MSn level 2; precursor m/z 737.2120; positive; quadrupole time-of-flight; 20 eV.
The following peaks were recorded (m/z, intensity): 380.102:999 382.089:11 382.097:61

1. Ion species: [2M+Na]+
2. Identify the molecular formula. C16H18F3N3OS
3. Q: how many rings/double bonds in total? 8
